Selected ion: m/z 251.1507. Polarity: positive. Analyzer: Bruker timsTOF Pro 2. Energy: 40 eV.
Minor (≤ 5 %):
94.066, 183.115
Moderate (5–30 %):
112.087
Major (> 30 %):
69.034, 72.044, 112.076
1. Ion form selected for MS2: [M+H]+
2. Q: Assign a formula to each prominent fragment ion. 112.087 C5H10N3+; 112.076 C6H10NO+; 72.044 C3H6NO+; 69.034 C4H5O+
3. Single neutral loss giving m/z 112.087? C7H9NO2
4. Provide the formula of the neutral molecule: C12H18N4O2
5. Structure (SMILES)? CC1CC(=O)NC(C(=O)NCCn2cccn2)C1
